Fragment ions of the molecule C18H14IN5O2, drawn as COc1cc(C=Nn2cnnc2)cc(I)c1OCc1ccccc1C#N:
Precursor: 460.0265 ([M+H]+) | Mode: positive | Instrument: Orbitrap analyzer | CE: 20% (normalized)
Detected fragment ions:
Ion m/z  abundance  Ion
70.0397  1000  C2H4N3+
116.0492  99  C8H6N+
134.0598  28  C8H8NO+
221.0709  29
232.0631  24
247.9327  29
249.0657  152
264.0889  234
274.9435  46
318.0124  25
390.9938  166  C16H12IN2O2+
460.0265  31  C18H15IN5O2+
